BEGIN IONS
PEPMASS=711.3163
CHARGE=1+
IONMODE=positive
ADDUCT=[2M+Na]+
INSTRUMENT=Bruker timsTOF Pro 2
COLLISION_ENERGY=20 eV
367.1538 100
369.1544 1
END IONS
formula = C18H21FN4O2
precursor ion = C36H42F2N8NaO4+
